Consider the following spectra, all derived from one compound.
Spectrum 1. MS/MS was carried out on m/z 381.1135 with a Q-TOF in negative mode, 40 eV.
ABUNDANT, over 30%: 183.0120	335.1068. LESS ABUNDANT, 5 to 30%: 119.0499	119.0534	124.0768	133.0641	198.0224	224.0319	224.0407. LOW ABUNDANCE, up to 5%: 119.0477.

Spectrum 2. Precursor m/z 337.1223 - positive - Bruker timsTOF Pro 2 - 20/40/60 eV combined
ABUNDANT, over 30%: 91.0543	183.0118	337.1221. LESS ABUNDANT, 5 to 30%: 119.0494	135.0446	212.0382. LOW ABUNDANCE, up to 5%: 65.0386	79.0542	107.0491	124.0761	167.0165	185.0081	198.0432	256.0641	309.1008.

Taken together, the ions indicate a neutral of 336.1153 from 381.1135 as [M+HCOO]-, 336.1150 from 337.1223 as [M+H]+.
Formula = C16H20N2O4S
Fragments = from the [M+HCOO]- precursor, 335.1068 C16H19N2O4S-, 224.0407 C10H10NO3S-, 183.0120 C8H7O3S-, 124.0768 C7H10NO-, 119.0499 C8H7O-
Smiles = O=C(NC1CN(S(=O)(=O)c2cccc3c2OCC3)C1)C1CCC1
Name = N-[1-(2,3-dihydro-1-benzofuran-7-sulfonyl)azetidin-3-yl]cyclobutanecarboxamide
